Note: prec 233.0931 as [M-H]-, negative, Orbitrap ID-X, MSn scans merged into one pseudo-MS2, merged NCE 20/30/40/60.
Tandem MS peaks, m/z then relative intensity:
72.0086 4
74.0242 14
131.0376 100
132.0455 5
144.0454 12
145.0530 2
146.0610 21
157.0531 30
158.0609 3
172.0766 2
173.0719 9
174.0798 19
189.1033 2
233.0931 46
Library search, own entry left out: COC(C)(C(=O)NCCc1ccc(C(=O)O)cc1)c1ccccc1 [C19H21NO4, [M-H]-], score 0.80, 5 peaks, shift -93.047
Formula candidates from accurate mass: C12H14N2O3 (-0.3 ppm), C10H16F2N2S (+0.6 ppm), C7H15ClN6O (+3.4 ppm), C6H15N6O2P (+4.1 ppm)
Suggest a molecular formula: C12H14N2O3
What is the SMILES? c1cc(OC)cc2c(CC(N)C(=O)O)c[nH]c12
Structure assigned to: 5-Methoxy-dl-tryptophan
